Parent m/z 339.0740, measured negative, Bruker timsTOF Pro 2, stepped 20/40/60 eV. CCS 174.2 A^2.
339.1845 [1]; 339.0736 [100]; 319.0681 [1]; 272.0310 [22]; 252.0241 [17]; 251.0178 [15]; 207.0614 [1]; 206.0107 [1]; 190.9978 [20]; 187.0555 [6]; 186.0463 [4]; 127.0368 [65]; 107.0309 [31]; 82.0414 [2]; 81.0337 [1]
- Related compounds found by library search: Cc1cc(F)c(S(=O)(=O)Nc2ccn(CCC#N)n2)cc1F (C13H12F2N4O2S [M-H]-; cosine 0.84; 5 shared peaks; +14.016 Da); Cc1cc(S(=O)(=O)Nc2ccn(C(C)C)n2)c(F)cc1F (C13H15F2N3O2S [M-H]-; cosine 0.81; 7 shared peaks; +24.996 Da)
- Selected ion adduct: [M-H]-
- Monoisotopic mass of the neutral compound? 340.0806
- Provide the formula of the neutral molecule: C14H14F2N4O2S
- Which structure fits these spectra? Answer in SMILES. Cc1cc(F)c(S(=O)(=O)Nc2ccn(CCCC#N)n2)cc1F
